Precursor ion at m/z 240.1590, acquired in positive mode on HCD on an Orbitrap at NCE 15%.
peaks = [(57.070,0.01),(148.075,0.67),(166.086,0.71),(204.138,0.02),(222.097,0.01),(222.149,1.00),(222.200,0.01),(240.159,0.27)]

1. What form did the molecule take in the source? [M+H]+
2. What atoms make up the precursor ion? C13H22NO3+
3. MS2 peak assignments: 222.149 C13H20NO2+, 166.086 C9H12NO2+, 148.075 C9H10NO+
4. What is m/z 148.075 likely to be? C9H10NO+
5. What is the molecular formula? C13H21NO3
6. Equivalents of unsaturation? 4
7. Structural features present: phenol; alcohol; secondary amine; benzene ring
8. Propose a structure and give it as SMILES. CC(C)(C)NCC(O)c1ccc(O)c(CO)c1
9. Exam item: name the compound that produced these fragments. Salbutamol
